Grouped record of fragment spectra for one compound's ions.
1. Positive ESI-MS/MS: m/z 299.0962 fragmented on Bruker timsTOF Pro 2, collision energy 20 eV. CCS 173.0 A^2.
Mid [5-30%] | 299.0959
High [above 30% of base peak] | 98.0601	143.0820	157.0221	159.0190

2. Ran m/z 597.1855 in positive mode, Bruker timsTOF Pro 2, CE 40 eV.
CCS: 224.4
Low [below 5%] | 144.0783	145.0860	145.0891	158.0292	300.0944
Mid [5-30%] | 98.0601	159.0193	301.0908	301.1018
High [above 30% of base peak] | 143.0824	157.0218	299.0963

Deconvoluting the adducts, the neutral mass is 298.0889 from 299.0962 as [M+H]+, 298.0891 from 597.1855 as [2M+H]+.
1. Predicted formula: C14H16ClFN2O2
2. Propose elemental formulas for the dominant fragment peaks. from the [M+H]+ precursor, 157.0221 C8H7ClF+; 143.0820 C6H11N2O2+; 98.0601 C5H8NO+
3. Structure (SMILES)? C1CC(=O)NC(C(=O)NC(C)c2ccc(F)cc2Cl)C1
